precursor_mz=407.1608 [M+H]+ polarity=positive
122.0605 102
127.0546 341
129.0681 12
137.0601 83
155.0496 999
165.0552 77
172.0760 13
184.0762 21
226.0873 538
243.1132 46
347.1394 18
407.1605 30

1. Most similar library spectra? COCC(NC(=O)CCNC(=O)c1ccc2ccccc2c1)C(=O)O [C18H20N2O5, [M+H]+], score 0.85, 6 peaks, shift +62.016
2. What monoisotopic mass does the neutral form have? 406.1529
3. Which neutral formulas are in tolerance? C16H27F5N2S2 (-0.1 ppm), C23H22N2O5 (+1.6 ppm), C12H28Cl2N6O5 (+9.1 ppm); 161 CHNOPSFCl formulas within 10 ppm
4. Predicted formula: C23H22N2O5
5. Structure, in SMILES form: COC(=O)C(NC(=O)CCNC(=O)c1ccc2ccccc2c1)c1ccc(O)cc1
6. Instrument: Bruker timsTOF Pro 2
7. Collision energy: 20/40/60 eV combined
8. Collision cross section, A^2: 207.4
